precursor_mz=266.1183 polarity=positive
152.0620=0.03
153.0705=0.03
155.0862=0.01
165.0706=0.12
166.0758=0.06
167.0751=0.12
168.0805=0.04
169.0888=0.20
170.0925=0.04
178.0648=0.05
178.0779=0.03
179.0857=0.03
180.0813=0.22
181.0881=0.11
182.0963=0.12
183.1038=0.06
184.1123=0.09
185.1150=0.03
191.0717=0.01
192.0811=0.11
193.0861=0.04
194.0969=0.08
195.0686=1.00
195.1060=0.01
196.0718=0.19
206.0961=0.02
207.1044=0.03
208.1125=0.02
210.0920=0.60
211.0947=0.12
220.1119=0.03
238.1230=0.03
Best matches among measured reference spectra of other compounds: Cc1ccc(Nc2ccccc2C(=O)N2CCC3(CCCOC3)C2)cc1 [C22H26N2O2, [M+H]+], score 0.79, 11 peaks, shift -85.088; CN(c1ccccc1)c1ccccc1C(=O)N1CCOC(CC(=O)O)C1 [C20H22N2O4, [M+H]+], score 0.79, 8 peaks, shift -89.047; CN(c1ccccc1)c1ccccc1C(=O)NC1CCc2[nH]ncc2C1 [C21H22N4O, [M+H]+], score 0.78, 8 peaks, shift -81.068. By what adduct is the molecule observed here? [M+H-CH3OH]+. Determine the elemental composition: C18H19NO3. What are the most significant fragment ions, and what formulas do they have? 210.0920 C14H12NO+, 195.0686 C13H9NO+, 192.0811 C14H10N+, 182.0963 C13H12N+, 180.0813 C13H10N+, 169.0888 C12H11N+, 167.0751 C12H9N+, 165.0706 C13H9+. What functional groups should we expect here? ester, amide, methoxy, benzene ring. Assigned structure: COC(=O)CCC(=O)N(C)c1ccccc1-c1ccccc1. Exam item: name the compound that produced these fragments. methyl 3-({[1,1'-biphenyl]-2-yl}(methyl)carbamoyl)propanoate. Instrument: Bruker timsTOF Pro 2. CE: 40 eV. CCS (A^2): 156.0.
